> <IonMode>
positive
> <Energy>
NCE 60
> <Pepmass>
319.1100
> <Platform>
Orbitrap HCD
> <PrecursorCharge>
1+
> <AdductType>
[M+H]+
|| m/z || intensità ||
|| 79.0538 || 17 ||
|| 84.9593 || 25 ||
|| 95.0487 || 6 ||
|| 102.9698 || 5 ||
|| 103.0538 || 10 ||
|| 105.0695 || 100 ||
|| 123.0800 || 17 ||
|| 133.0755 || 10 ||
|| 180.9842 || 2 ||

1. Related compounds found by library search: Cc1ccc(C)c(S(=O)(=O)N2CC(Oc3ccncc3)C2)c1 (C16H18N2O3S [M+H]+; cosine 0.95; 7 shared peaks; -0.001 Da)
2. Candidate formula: C16H18N2O3S
3. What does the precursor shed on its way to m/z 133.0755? C8H10O3S
4. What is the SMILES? Cn1cccc(C(=O)NCC2(O)CCCc3sccc32)c1=O
